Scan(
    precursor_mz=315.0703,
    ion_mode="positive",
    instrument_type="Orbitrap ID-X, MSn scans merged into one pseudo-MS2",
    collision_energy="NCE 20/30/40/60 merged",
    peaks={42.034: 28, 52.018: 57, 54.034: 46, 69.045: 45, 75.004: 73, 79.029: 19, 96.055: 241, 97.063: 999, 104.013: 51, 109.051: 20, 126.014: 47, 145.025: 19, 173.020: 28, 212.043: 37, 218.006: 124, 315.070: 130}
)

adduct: [M+H]+
precursor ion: C12H10F3N4O3+
fragments: 218.006 C8H3F3NO3+; 104.013 C6H2NO+; 97.063 C4H7N3+; 96.055 C4H6N3+; 52.018 C3H2N+
formula: C12H9F3N4O3
rdbe: 9
smiles: c1cc(C(F)(F)F)cc([N+](=O)[O-])c1C(=O)Nc1ccn(C)n1
name: N-(1-methyl-1H-pyrazol-3-yl)-2-nitro-4-(trifluoromethyl)benzamide
